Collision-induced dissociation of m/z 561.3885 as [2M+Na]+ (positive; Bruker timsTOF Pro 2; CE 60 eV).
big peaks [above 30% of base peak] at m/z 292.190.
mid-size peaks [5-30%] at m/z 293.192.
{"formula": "C15H27NO3"}
